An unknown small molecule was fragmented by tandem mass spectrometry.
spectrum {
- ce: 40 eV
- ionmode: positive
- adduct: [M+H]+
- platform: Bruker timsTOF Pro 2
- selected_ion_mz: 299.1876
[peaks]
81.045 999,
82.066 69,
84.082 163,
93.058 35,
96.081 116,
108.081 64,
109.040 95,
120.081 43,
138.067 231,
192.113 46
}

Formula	C17H22N4O
Smiles	Cc1cccc(NC2CCN(C(=O)Cn3cccn3)CC2)c1
Name	1-{4-[(3-methylphenyl)amino]piperidin-1-yl}-2-(1H-pyrazol-1-yl)ethan-1-one
